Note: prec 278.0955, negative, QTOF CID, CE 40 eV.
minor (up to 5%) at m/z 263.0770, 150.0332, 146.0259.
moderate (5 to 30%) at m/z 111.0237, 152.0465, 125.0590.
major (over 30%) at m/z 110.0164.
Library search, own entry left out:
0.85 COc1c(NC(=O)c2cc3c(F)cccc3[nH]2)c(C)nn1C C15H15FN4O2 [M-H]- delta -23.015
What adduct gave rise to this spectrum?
[M-H]-
Proposed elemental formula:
C13H14FN3O3
Fragment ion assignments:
152.0465 C6H6N3O2-
Structural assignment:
C(=O)(Nc1c(C)nn(C)c1OC)c1c(O)cccc1F
